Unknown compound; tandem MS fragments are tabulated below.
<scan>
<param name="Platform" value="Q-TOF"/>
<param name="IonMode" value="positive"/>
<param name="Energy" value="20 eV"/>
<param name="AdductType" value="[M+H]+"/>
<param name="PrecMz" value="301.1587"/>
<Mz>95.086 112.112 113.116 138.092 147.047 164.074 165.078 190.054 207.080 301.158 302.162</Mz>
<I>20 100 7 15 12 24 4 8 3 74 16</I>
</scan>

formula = C14H24N2O3S
smiles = O=C(NCC1CCS(=O)(=O)CC1)NCC1(C2CC2)CC1
name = 3-({[1,1'-bi(cyclopropane)]-1-yl}methyl)-1-[(1,1-dioxo-1lambda6-thian-4-yl)methyl]urea
